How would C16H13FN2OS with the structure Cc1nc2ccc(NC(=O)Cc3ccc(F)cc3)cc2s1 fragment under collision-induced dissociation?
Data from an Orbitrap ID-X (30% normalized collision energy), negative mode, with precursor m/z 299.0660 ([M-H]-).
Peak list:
productMz = [109.0458, 135.0252, 153.0358, 163.0336, 189.0129, 299.0666];
int = [100, 13, 2, 15, 26, 37];
label = ["C7H6F-", "C8H4FO-", "", "C8H7N2S-", "C9H5N2OS-", "C16H12FN2OS-"]
